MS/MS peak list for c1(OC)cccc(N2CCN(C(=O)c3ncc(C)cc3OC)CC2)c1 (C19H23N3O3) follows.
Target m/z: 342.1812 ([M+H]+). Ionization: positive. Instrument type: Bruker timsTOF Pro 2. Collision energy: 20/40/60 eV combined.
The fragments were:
92.0505 96
122.0610 26
149.0721 4
150.0560 66
191.1190 4
193.0983 20
219.1142 3
299.1396 3
324.1717 13
342.1817 100
